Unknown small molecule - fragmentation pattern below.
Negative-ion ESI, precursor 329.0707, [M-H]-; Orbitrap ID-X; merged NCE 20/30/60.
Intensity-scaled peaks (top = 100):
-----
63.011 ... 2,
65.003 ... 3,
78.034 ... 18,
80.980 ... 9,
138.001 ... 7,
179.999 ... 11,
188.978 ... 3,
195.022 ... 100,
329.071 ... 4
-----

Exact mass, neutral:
330.0787
The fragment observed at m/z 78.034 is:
C5H4N-
So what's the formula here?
C15H14N4O3S
Which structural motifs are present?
amide, pyridine, thiophene, pyrimidine
Structure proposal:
Cn1c(=O)c2cc(C(=O)NCc3cccnc3)sc2n(C)c1=O
Which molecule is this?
1,3-dimethyl-2,4-dioxo-N-(pyridin-3-ylmethyl)-1,2,3,4-tetrahydrothieno[2,3-d]pyrimidine-6-carboxamide
